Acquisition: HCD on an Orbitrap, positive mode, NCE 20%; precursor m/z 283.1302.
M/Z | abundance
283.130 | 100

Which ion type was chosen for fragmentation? [M+H]+. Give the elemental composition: C14H14N6O.
